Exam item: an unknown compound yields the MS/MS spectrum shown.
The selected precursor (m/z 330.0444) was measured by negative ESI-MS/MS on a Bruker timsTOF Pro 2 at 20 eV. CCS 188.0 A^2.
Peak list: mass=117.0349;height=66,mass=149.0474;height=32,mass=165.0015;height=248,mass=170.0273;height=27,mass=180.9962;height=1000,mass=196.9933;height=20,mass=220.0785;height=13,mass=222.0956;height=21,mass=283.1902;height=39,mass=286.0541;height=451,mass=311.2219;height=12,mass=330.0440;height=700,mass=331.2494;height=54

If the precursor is [M-H]-, then M = 330.0444 + 1.0073 = 331.0517 Da.
Mass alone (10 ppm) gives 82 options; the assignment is C16H13NO5S, error +0.7 ppm, RDBE 11.
Candidate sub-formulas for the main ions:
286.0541 C15H12NO3S-, loss of carbon dioxide (CO2)
180.9962 C8H5O3S-, loss of C8H7NO2
165.0015 C8H5O2S-, loss of C8H7NO3
117.0349 C8H5O-, loss of C8H7NO4S
Which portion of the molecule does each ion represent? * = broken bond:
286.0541 *c1ccc(N(C)S(=O)(=O)c2cc3ccccc3o2)cc1
180.9962 *S(=O)(=O)c1cc2ccccc2o1
117.0349 *c1cc2ccccc2o1
All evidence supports C16H13NO5S with the connectivity CN(c1ccc(C(=O)O)cc1)S(=O)(=O)c1cc2ccccc2o1.
